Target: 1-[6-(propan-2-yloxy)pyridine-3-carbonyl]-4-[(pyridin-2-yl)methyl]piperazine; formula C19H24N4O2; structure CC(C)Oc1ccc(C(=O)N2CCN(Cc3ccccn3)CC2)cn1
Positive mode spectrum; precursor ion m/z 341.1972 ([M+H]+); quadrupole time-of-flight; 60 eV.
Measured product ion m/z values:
MAJOR [>30%]: 94.0291 [C5H4NO+] / 122.0242 [C6H4NO2+]
MODERATE [5-30%]: 66.0344 [C4H4N+] / 99.0925 [C5H11N2+] / 135.0922 [C8H11N2+]
MINOR [<5%]: 84.0689 [C4H8N2+] / 92.0500 [C6H6N+] / 178.1341 [C10H16N3+]
Collision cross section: 192.2
